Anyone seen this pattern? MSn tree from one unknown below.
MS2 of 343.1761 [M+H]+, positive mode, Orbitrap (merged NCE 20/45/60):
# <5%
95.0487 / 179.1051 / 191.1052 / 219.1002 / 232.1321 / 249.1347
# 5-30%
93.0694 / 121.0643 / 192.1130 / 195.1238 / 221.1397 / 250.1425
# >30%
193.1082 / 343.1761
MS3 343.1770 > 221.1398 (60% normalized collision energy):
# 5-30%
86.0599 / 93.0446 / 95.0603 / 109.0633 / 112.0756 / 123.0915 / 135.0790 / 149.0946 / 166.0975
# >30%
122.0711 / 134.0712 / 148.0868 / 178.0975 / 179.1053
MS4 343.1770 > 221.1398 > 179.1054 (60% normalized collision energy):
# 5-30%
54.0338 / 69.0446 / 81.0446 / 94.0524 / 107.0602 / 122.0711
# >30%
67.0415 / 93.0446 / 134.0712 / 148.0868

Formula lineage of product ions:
C18H23N4O3+ -(C7H6O2)-> C11H17N4O+ -(C2H4N)-> C9H13N3O+
FORMULA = C18H22N4O3
SMILES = CC(Oc1ccccc1)C(=O)NCc1nccc(N2CCOCC2)n1
